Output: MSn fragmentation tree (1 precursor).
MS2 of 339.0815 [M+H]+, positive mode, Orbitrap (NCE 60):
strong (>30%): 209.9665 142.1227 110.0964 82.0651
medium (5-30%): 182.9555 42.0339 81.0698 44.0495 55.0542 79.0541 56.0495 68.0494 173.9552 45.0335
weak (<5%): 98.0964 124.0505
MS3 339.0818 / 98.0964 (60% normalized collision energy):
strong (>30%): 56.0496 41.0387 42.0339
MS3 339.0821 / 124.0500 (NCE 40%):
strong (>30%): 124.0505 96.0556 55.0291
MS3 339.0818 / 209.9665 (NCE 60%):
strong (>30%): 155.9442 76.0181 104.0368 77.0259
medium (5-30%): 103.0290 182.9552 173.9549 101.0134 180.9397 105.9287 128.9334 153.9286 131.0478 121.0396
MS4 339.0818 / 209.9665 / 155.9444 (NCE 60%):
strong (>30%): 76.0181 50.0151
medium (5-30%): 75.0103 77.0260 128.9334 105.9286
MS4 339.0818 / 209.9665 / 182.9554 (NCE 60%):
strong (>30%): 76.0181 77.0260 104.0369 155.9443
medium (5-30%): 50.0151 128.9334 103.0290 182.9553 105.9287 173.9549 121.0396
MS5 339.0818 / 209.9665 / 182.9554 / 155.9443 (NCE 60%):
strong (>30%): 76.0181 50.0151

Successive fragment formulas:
C14H20BrN4O+, minus C8H8BrN3O gives C6H12N+
C14H20BrN4O+, minus C7H15NO gives C7H5BrN3+, minus C2H2N2 gives C5H3BrN+
C14H20BrN4O+, minus C7H15NO gives C7H5BrN3+, minus CHN gives C6H4BrN2+, minus CHN gives C5H3BrN+
{"formula": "C14H19BrN4O", "name": "5-bromo-2-({[4-(methoxymethyl)piperidin-4-yl]methyl}amino)pyridine-3-carbonitrile", "smiles": "C(OC)C1(CNc2ncc(Br)cc2C#N)CCNCC1"}
